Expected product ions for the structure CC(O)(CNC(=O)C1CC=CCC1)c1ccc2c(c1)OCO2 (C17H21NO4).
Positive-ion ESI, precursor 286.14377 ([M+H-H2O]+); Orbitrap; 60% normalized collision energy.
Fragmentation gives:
abundant [above 30% of base peak]: 81.06947 [C6H9+]
less abundant [5-30%]: 56.04915 [C3H6N+] / 79.05383 [C6H7+] / 103.05385 [C8H7+] / 120.08047 [C8H10N+] / 131.04884 [C9H7O+] / 148.07548 [C9H10NO+] / 178.08621 [C10H12NO2+]
low abundance [below 5%]: 53.03828 [C4H5+] / 161.05949 [C10H9O2+] / 163.06274 [C9H9NO2+]
